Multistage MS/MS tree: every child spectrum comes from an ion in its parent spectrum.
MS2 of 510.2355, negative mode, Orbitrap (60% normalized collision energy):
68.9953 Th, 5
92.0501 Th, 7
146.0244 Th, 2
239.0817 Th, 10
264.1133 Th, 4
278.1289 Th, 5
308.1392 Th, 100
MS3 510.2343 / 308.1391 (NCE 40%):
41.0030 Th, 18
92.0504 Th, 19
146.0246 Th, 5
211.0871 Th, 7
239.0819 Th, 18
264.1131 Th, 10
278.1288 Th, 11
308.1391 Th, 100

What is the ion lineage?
C26H32N5O6-, minus C8H14N2O4 gives C18H18N3O2-
adduct: [M+HCOO]-
formula: C25H31N5O4
smiles: O=C(NCCN1CCOCC1)Nc1ccc(C(=O)C=Cc2cccc(N3CCOCC3)n2)cc1
